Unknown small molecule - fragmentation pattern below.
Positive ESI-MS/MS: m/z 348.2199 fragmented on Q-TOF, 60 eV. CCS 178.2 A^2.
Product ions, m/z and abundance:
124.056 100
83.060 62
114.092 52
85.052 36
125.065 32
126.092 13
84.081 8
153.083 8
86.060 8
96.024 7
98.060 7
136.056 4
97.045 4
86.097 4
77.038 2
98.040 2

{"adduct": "[M+H]+", "fragments": "124.056 C7H7FN+; 114.092 C6H12NO+; 83.060 C4H7N2+", "formula": "C18H26FN5O", "name": "{[(2S,3S)-4-ethyl-3-(1-methyl-1H-imidazol-5-yl)morpholin-2-yl]methyl}[1-(5-fluoropyridin-3-yl)ethyl]amine", "smiles": "CCN1CCOC(CNC(C)c2cncc(F)c2)C1c1cncn1C"}
